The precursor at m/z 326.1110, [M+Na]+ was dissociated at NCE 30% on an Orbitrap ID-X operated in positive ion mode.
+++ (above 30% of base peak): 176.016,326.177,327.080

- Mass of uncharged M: 303.1219
- Determine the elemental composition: C15H17N3O4
- What's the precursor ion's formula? C15H17N3NaO4+
